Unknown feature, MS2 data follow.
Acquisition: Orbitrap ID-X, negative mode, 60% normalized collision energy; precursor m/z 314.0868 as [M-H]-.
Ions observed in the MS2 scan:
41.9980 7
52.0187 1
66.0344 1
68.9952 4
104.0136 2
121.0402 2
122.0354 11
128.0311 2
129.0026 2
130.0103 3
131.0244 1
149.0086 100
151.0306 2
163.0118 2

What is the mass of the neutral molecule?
315.0943
What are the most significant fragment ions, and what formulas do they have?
122.0354 C5H4N3O-, 68.9952 CF3-, 41.9980 CNO-
Formula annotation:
C12H12F3N5O2
Which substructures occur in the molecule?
amide; pyrazole; trifluoromethyl
Structure, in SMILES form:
Cc1cc(NC(=O)C(C)n2nc(C(F)(F)F)ccc2=O)n[nH]1
